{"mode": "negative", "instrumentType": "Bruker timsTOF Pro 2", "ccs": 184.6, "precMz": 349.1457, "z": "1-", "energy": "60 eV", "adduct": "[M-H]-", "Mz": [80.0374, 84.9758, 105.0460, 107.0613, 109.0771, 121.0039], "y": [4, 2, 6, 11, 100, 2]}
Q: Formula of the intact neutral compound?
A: C15H22N6O2S
Q: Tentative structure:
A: CC(C)(C)c1cc(NC(=O)CSc2nnnn2C2CCCC2)on1
